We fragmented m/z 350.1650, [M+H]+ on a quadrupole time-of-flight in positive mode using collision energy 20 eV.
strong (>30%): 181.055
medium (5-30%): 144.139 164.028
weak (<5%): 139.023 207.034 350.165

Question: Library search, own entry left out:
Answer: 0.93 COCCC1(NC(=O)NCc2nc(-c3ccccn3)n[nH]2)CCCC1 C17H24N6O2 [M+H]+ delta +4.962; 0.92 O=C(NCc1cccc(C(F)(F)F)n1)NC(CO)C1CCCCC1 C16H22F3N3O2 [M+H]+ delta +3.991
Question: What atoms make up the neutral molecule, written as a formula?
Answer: C16H23N5O2S
Question: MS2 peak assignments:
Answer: 181.055 C7H9N4S+; 164.028 C7H6N3S+; 144.139 C8H18NO+
Question: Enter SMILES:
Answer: O=C(NCc1nc(-c2cccs2)n[nH]1)NC(CO)C1CCCCC1
Question: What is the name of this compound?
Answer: 1-(1-cyclohexyl-2-hydroxyethyl)-3-{[3-(thiophen-2-yl)-1H-1,2,4-triazol-5-yl]methyl}urea
